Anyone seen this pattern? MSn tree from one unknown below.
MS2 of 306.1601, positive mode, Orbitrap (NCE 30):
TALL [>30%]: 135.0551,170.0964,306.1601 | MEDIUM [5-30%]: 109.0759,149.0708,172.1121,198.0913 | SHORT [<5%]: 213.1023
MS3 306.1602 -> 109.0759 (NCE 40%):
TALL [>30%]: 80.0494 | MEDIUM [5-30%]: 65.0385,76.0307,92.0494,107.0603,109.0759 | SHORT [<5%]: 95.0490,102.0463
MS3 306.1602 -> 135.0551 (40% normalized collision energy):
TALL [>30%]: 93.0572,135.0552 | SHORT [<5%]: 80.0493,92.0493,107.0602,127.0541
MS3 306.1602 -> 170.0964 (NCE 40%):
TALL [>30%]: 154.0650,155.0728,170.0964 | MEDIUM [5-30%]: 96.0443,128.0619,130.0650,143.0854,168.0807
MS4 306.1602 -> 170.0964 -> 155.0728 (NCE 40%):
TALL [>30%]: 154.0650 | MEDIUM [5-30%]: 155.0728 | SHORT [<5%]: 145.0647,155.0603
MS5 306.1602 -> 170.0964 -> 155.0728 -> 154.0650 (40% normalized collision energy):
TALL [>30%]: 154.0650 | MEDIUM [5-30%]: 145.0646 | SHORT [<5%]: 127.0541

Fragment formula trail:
C19H20N3O+ -(C13H11NO)-> C6H9N2+
C19H20N3O+ -(C12H13N)-> C7H7N2O+
C19H20N3O+ -(C7H8N2O)-> C12H12N+ -(CH3)-> C11H9N+ -(H)-> C11H8N+
- Ionization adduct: [M+H]+
- So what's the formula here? C19H19N3O
- Output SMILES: Cc1ccc(-n2cccc2CC(=O)NCc2ccncc2)cc1
- Identified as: 2-[1-(4-METHYLPHENYL)-1H-PYRROL-2-YL]-N-[(PYRIDIN-4-YL)METHYL]ACETAMIDE
